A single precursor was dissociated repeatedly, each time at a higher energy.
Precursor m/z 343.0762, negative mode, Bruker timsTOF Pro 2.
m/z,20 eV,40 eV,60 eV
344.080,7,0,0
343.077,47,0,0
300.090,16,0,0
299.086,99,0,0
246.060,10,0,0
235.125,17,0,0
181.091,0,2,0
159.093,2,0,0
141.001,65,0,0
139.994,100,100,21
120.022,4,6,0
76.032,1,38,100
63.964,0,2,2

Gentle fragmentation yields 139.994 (C6H4O2S-) as the main ion, while stronger fragmentation makes 76.032 (C6H4-) the main ion.
Q: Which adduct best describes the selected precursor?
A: [M-H]-
Q: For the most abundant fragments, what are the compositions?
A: 299.086 C16H15N2O2S-, 246.060 C13H12NO2S-, 141.001 C6H5O2S-, 139.994 C6H4O2S-, 76.032 C6H4-
Q: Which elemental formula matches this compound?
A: C17H16N2O4S
Q: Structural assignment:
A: Cc1ccc(N(CCC#N)S(=O)(=O)c2ccc(C(=O)O)cc2)cc1
